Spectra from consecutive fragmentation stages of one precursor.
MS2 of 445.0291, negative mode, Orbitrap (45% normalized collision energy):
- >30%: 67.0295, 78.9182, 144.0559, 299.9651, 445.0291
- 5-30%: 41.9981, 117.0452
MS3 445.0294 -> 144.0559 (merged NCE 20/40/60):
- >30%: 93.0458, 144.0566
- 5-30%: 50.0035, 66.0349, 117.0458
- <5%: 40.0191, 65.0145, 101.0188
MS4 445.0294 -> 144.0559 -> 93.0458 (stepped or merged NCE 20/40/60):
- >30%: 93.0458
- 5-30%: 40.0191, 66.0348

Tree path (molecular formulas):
C22H14BrN4O2- -(C14H8BrNO2)-> C8H6N3- -(C3HN)-> C5H5N2-
Q: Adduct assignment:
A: [M-H]-
Q: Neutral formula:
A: C22H15BrN4O2
Q: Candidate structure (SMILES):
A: O=C(Nc1ccc(C(=O)c2ccc(Br)cc2)cc1)c1ccc(-n2cccn2)nc1
Q: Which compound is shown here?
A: N-[4-(4-bromobenzoyl)phenyl]-6-(1H-pyrazol-1-yl)nicotinamide
